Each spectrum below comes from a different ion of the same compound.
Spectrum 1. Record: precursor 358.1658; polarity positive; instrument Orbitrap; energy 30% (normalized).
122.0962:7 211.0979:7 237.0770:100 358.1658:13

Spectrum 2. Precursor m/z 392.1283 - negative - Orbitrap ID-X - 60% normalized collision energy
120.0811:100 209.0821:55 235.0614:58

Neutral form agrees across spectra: 357.1585 from 358.1658 as [M+H]+, 357.1589 from 392.1283 as [M+Cl]-.
What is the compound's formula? C21H19N5O
Identify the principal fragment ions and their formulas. from the [M+Cl]- precursor, 235.0614 C13H7N4O-
Name: 1-(3,4-DIMETHYLPHENYL)-3-[2-(PYRIDIN-4-YL)IMIDAZO[1,2-A]PYRIDIN-3-YL]UREA
Proposed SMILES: Cc1ccc(NC(=O)Nc2c(-c3ccncc3)nc3ccccn23)cc1C
